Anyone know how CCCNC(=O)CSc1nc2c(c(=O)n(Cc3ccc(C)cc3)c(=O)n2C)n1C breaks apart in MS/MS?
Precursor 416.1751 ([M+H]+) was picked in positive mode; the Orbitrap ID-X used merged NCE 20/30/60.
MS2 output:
105.0700 999 C8H9+
416.1745 442 C20H26N5O3S+
357.1012 340 C17H17N4O3S+
315.0912 257 C15H15N4O2S+
211.0294 147
324.1124 145 C13H18N5O3S+
312.1124 104 C12H18N5O3S+
225.0454 57
253.0387 46 C9H9N4O3S+
79.0210 34
212.0375 31
329.1065 27 C16H17N4O2S+
79.0545 21 C6H7+
